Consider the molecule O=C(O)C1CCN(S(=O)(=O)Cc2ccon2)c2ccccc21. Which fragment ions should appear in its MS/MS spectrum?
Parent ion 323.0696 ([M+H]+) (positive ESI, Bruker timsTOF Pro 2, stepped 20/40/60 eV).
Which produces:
117.0596	7
118.0645	6	C8H8N+
130.0646	22	C9H8N+
131.0730	8	C9H9N+
132.0812	100	C9H10N+
143.0753	3
144.0825	10
169.0743	3
177.0785	80	C10H11NO2+
213.1031	42
323.0722	2	C14H15N2O5S+
